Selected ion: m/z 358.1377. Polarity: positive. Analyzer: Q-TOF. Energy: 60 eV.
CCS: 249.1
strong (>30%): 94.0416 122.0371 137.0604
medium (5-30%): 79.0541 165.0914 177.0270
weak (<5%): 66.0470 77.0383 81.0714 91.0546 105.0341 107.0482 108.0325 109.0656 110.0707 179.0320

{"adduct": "[M+H]+", "formula": "C16H18F3N3O3", "smiles": "CCOc1cc(CNC(=O)c2cnn(CC(F)(F)F)c2)ccc1OC"}
